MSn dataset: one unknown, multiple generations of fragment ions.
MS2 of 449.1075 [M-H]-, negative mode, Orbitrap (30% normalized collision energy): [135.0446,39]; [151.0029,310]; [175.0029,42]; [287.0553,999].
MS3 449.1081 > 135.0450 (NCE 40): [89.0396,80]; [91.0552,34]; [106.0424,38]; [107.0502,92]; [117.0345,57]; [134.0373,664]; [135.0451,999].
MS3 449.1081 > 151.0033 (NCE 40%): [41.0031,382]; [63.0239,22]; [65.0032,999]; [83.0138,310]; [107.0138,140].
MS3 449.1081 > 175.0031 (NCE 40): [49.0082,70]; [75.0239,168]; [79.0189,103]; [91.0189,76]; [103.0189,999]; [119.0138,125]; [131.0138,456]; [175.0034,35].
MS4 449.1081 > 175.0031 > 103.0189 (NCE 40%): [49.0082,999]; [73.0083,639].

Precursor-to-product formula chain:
C21H21O11- -(C13H14O9)-> C8H7O2-
C21H21O11- -(C14H18O7)-> C7H3O4-
C21H21O11- -(C12H18O7)-> C9H3O4- -(C2O3)-> C7H3O-
Formula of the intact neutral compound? C21H22O11. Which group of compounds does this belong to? Flavonoids / Flavonoid glycosides. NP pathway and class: Shikimates and Phenylpropanoids > Flavonoids > Flavanones. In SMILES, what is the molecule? O=C1CC(c2ccc(O)c(O)c2)Oc2cc(OC3OC(CO)C(O)C(O)C3O)cc(O)c21. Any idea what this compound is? Eriodictyol-7-O-glucoside. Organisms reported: Viscum coloratum, Viscum articulatum, Mentha x piperita and 3 more.
